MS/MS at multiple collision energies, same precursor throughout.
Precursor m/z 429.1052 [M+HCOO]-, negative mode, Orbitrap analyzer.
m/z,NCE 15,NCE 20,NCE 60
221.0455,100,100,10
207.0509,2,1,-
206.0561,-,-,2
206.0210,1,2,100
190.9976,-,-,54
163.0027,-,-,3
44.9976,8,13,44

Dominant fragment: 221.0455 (C11H9O5-) at low energy, 206.0210 (C10H6O5-) at high energy.
fragments: 221.0455 C11H9O5-, 206.0210 C10H6O5-, 44.9976 CHO2-
formula: C17H20O10
class: Coumarin glycosides
np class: Shikimates and Phenylpropanoids; Coumarins; Simple coumarins
name: Calycanthoside
smiles: COc1cc2ccc(=O)oc2c(OC)c1OC1OC(CO)C(O)C(O)C1O
